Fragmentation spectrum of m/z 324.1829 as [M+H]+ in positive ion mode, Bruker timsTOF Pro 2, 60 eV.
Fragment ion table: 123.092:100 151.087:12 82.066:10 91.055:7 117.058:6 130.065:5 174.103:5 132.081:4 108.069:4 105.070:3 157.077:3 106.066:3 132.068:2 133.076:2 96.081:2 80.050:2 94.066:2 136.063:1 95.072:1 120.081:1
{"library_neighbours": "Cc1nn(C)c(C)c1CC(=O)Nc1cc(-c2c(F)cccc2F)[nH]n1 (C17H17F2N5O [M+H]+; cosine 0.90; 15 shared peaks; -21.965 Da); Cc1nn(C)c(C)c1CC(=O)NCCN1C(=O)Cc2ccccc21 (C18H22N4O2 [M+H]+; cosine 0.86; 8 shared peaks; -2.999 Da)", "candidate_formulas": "C15H22FN5O2 (-0.4 ppm), C16H26N3O2P (-2.0 ppm), C10H23ClFN9 (+2.2 ppm), C18H21N5O (+3.1 ppm), C14H27ClFN3O2 (-6.1 ppm); 21 CHNOPSFCl formulas within 10 ppm", "formula": "C18H21N5O", "smiles": "Cc1c(CC(=O)Nc2cc(-c3ccccc3C)n[nH]2)c(C)nn1C"}
